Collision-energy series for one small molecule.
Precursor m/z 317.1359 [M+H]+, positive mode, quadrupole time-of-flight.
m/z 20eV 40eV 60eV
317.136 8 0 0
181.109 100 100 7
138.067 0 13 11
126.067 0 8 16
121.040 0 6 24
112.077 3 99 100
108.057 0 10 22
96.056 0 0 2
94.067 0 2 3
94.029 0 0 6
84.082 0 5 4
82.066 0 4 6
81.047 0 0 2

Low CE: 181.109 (C8H13N4O+) most intense. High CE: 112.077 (C6H10NO+) most intense.
FRAGMENTS: 181.109 C8H13N4O+; 138.067 C6H8N3O+; 126.067 C5H8N3O+; 121.040 C6H5N2O+; 112.077 C6H10NO+; 108.057 C5H6N3+
FORMULA: C14H16N6O3
NAME: 4-{[3-(furan-3-yl)-1,2,4-oxadiazol-5-yl]methyl}-2-[(1H-1,2,4-triazol-1-yl)methyl]morpholine
SMILES: c1ncn(CC2CN(Cc3nc(-c4ccoc4)no3)CCO2)n1
